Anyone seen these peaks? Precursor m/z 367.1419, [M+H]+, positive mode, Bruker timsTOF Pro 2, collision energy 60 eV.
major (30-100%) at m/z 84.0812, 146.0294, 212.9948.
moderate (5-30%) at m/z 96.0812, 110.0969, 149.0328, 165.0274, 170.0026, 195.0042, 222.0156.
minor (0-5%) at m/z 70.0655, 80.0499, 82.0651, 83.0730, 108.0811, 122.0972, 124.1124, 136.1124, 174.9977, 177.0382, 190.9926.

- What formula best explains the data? C14H21F3N4O2S
- Proposed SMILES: Cn1cc(S(=O)(=O)N2CCCC2CN2CCCC2)c(C(F)(F)F)n1
